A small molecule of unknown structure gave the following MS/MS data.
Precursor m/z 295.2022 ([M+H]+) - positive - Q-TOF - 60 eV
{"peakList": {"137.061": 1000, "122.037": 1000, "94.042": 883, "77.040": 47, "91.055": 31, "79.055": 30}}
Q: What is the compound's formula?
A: C16H26N2O3
Q: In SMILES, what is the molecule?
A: CCOc1ccc(CNCC2CN(C)CCO2)cc1OC
Q: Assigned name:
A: [(4-ethoxy-3-methoxyphenyl)methyl][(4-methylmorpholin-2-yl)methyl]amine
